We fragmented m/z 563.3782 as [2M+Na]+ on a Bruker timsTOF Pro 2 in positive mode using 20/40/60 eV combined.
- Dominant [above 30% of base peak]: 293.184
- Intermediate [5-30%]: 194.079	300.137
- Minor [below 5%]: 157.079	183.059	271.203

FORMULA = C14H26N2O3
GROUPS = carboxylic acid, urea, pyrrolidine
SMILES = CCC(CC)(CNC(=O)N1CCCC1(C)C)C(=O)O
